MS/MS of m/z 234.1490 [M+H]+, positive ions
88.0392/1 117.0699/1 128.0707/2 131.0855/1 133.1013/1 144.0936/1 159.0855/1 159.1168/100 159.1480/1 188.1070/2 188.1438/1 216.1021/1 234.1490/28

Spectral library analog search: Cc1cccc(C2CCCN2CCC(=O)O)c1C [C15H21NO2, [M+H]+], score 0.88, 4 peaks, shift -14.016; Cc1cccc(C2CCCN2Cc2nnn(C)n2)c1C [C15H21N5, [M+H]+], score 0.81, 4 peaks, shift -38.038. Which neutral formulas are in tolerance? C14H19NO2 (+0.6 ppm), C11H20FNO3 (-4.3 ppm), C9H20ClN5 (+4.3 ppm); 4 CHNOPSFCl formulas within 5 ppm. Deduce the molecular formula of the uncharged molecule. C14H19NO2. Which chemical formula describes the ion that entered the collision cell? C14H20NO2+. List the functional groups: carboxylic acid; tertiary amine; benzene ring; pyrrolidine. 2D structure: Cc1cccc(C2CCCN2CC(=O)O)c1C. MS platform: Orbitrap ID-X. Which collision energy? NCE 20%.
